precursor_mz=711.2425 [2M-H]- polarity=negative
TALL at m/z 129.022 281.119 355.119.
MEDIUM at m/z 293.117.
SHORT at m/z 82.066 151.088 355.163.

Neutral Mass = 356.1251
Formula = C15H21ClN4O4
Fragments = 293.117 C14H18ClN4O-; 129.022 C5H6ClN2-
Smiles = Cc1c(Cl)c(C(=O)N2CCN(C3(C(=O)O)CCOC3)CC2)nn1C
Instrument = Bruker timsTOF Pro 2
Collision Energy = 60 eV
Ccs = 252.0
